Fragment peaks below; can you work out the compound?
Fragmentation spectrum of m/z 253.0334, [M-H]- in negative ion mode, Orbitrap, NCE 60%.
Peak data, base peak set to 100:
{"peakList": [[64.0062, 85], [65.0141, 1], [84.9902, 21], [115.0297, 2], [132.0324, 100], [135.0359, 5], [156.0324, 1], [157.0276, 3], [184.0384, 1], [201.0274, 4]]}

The [M-H]- assignment implies a neutral mass of 253.0334 + 1.0073 = 254.0407 Da.
Searched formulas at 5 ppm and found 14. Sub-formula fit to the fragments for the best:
C6H12FN4O2PS +1.6 ppm, 88%
C10H5F3N4O -3.4 ppm, 100%
C6H11ClN4O5 -4.4 ppm, 87%
Under C10H5F3N4O, m/z 84.9902 reads as CF3O-; under C6H12FN4O2PS it has no valid formula.
Chosen: C10H5F3N4O. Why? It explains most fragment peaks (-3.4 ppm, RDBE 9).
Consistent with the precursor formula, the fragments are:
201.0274 C8H4F3N2O-, loss of C2N2
84.9902 CF3O-, loss of C9H4N4
What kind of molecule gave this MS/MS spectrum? Phenylhydrazines
Compound: FCCP. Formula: C10H5F3N4O. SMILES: N#CC(C#N)=NNc1ccc(OC(F)(F)F)cc1.
